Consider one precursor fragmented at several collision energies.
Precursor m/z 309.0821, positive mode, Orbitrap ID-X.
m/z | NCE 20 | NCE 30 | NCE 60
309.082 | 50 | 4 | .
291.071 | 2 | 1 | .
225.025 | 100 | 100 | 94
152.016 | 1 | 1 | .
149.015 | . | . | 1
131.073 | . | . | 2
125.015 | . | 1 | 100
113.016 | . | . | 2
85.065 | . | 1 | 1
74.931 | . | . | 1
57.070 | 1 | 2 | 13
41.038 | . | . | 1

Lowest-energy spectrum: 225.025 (C10H10ClN2S+) on top. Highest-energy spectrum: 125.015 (C7H6Cl+) on top.
1. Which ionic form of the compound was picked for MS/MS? [M+H]+
2. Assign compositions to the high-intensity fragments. 225.025 C10H10ClN2S+; 125.015 C7H6Cl+; 57.070 C4H9+
3. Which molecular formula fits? C15H17ClN2OS
4. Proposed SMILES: CCCCC(=O)Nc1ncc(Cc2ccccc2Cl)s1
